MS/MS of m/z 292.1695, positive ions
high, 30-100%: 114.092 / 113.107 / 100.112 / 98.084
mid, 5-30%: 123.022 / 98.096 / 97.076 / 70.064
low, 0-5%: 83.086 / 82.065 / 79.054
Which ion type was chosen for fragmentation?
[M+H]+
What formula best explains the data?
C12H25N3O3S
Write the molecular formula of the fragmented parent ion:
C12H26N3O3S+
Which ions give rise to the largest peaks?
123.022 C2H7N2O2S+; 114.092 C6H12NO+; 113.107 C6H13N2+; 100.112 C6H14N+; 98.096 C6H12N+; 98.084 C5H10N2+; 97.076 C5H9N2+; 70.064 C4H8N+
SMILES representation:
CC(C)C(=O)NCCNS(=O)(=O)N1CCCCCC1
MS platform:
Bruker timsTOF Pro 2
Which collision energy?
60 eV
CCS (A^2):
162.9
